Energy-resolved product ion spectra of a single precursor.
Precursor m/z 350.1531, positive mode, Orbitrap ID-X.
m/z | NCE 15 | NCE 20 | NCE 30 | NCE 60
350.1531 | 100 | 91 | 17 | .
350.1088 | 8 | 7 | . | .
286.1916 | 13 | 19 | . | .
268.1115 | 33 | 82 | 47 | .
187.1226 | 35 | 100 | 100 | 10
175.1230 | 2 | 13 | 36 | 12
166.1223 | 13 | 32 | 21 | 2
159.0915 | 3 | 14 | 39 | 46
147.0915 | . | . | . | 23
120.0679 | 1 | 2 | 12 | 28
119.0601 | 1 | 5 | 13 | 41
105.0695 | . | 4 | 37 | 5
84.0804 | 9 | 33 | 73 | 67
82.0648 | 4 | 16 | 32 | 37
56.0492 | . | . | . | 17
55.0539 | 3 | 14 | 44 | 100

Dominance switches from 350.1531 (C17H24N3O3S+) to 55.0539 (C4H7+) across the collision energy range.
{"adduct": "[M+H]+", "fragments": "286.1916 C17H24N3O+; 268.1115 C12H18N3O2S+; 187.1226 C12H15N2+; 175.1230 C11H15N2+; 166.1223 C10H16NO+; 159.0915 C10H11N2+; 147.0915 C9H11N2+; 120.0679 C7H8N2+", "formula": "C17H23N3O3S", "smiles": "CN1c2ccccc2N(C2CCN(C(=O)C3CCC3)CC2)S1(=O)=O"}
